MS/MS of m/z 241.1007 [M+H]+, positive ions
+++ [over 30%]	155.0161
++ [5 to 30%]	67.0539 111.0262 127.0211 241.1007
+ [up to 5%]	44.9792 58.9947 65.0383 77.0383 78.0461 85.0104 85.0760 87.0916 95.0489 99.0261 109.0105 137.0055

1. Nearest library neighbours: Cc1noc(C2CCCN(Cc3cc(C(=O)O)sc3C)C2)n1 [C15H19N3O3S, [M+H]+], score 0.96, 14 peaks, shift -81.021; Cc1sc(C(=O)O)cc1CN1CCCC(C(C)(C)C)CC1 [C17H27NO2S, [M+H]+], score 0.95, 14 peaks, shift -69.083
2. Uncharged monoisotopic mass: 240.0932
3. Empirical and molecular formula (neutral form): C11H16N2O2S
4. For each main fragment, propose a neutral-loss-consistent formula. 155.0161 C7H7O2S+, 127.0211 C6H7OS+, 111.0262 C6H7S+, 99.0261 C5H7S+, 85.0760 C4H9N2+, 67.0539 C5H7+, 65.0383 C5H5+
5. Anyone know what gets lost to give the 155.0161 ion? C4H10N2
6. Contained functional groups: carboxylic acid; secondary amine; tertiary amine; piperazine; thiophene
7. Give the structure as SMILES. Cc1cc(C(=O)O)sc1CN1CCNCC1
8. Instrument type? Orbitrap ID-X
9. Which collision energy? merged NCE 20/30/60
